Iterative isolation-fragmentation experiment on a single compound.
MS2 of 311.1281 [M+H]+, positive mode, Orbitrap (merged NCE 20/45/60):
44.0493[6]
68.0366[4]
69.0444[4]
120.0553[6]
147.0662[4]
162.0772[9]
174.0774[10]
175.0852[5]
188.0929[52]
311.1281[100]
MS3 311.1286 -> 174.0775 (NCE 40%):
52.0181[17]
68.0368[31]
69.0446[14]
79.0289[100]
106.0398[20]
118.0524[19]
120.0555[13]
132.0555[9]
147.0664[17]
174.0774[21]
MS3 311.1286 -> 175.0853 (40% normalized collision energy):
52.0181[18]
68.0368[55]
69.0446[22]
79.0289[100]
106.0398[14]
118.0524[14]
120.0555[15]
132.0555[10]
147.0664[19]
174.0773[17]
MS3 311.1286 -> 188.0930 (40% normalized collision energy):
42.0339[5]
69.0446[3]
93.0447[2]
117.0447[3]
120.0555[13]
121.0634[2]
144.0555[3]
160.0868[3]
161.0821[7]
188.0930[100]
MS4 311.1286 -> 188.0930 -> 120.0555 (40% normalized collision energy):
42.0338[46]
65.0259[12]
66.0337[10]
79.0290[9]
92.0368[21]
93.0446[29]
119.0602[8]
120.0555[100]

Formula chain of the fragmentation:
C12H19N6O2S+ -(C4H11NO2S)-> C8H8N5+
C12H19N6O2S+ -(C4H10NO2S)-> C8H9N5+
C12H19N6O2S+ -(C3H9NO2S)-> C9H10N5+ -(C3H4N2)-> C6H6N3+
Formula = C12H18N6O2S
Smiles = CCCS(=O)(=O)NCCNc1ccc(-n2cccn2)nn1
